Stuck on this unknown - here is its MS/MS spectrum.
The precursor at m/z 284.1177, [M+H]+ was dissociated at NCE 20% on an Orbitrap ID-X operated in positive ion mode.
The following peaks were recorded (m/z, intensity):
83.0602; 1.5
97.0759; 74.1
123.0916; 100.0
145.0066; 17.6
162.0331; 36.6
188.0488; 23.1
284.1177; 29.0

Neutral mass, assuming [M+H]+: 284.1177 - 1.0073 = 283.1104 Da.
5 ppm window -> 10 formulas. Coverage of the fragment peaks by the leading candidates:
C9H11F2N9 -0.4 ppm, 93%
C11H17N5O2S +0.5 ppm, 100%
C19H13N3 -1.9 ppm, 69%
C8H18FN5O3S -3.6 ppm, 100%
Equal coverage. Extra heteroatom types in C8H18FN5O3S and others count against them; C11H17N5O2S stands (+0.5 ppm, RDBE 6).
Taking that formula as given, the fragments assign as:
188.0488 C6H10N3O2S+, loss of C5H8N2
162.0331 C4H8N3O2S+, loss of C7H10N2
145.0066 C4H5N2O2S+, loss of C7H13N3
123.0916 C7H11N2+, loss of C4H7N3O2S
97.0759 C5H9N2+, loss of C6H9N3O2S
Cleaved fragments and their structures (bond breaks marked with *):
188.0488 *C(C)NS(=O)(=O)c1cnn(C)c1
162.0331 *NS(=O)(=O)c1cnn(C)c1
145.0066 *S(=O)(=O)c1cnn(C)c1
123.0916 *C(C)c1cnn(C)c1C
Candidate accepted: Cc1c(C(C)NS(=O)(=O)c2cnn(C)c2)cnn1C, C11H17N5O2S.
This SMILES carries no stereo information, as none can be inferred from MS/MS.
